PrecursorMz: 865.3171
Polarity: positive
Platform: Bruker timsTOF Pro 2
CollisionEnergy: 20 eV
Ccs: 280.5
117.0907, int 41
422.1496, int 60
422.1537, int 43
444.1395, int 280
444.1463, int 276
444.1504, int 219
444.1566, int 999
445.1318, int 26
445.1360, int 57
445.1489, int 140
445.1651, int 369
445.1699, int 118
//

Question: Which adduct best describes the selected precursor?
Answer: [2M+Na]+
Question: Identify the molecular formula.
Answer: C23H23N3O5
Question: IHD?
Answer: 14
Question: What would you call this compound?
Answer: 1-{2-[(2-benzyl-3-oxo-2,3-dihydro-1H-isoindol-1-yl)formamido]acetyl}pyrrolidine-2-carboxylic acid
Question: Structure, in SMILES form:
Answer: c1ccc2c(c1)C(C(=O)NCC(=O)N1CCCC1C(=O)O)N(Cc1ccccc1)C2=O
